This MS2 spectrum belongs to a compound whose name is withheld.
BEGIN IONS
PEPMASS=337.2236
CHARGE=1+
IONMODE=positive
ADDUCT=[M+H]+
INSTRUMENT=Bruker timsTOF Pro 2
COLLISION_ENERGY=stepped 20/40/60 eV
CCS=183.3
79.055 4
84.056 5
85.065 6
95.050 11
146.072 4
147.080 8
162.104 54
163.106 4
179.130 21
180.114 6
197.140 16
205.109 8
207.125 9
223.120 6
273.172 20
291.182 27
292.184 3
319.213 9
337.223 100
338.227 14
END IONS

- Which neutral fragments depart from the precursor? C2H6O (ethanol) to 291.182
- Write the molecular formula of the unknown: C17H28N4O3
- Predicted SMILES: CCOC1(C(=O)NCC2CC(c3nncn3C)CC2O)CCCC1
